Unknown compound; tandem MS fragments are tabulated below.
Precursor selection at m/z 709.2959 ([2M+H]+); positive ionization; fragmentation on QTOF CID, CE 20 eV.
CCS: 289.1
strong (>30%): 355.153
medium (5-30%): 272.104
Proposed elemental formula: C17H18N6O3
Compound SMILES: COc1ccc(C)cc1-n1ccc(C(=O)NCC(=O)Nc2cn[nH]c2)n1
Compound: 2-{[1-(2-methoxy-5-methylphenyl)-1H-pyrazol-3-yl]formamido}-N-(1H-pyrazol-4-yl)acetamide
